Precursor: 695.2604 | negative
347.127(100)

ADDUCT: [2M-H]-
FORMULA: C18H16N6O2
INSTRUMENT: Bruker timsTOF Pro 2
COLLISION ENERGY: 20 eV
CCS: 266.3
